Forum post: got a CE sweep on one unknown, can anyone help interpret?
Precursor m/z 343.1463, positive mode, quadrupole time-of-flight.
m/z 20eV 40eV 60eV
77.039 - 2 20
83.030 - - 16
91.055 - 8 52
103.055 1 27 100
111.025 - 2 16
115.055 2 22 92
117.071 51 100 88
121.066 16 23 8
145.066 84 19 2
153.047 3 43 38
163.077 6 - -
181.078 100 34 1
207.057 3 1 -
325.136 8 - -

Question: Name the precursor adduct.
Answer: [M+H]+
Question: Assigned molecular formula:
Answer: C19H19FN2O3
Question: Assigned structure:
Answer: CCOc1ccc(-c2noc(CC(O)Cc3ccccc3)n2)cc1F
Question: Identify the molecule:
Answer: 1-[3-(4-ethoxy-3-fluorophenyl)-1,2,4-oxadiazol-5-yl]-3-phenylpropan-2-ol
